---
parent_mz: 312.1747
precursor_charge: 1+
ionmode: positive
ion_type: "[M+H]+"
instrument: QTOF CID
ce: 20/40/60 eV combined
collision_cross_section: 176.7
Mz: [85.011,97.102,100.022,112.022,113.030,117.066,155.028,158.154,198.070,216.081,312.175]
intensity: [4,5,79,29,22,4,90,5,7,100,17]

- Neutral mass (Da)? 311.1667
- Which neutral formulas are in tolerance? C15H25N3O2S (+2.2 ppm), C10H20F3N7O (-2.3 ppm), C10H26ClN7S (+4.9 ppm), C15H22FN3O3 (+9.3 ppm); 24 CHNOPSFCl formulas within 10 ppm
- Anyone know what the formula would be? C15H25N3O2S
- Peak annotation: 216.081 C8H14N3O2S+, 198.070 C8H12N3OS+, 158.154 C9H20NO+, 155.028 C6H7N2OS+, 113.030 C5H7NS+, 112.022 C5H6NS+, 100.022 C4H6NS+, 97.102 C7H13+
- Suggested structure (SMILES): Cc1ncsc1CNC(=O)NCCOC1CCCCC1C
